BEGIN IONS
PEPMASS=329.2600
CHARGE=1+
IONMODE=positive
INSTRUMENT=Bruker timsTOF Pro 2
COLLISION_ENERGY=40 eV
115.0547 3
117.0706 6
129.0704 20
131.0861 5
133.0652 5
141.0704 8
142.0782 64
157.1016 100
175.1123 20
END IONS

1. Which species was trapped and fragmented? [M+H]+
2. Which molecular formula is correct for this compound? C21H32N2O
3. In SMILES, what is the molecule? CCC(C)(C)c1ccccc1C(=O)N1CCC(NCC2CC2)CC1
4. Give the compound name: N-(cyclopropylmethyl)-1-[2-(2-methylbutan-2-yl)benzoyl]piperidin-4-amine
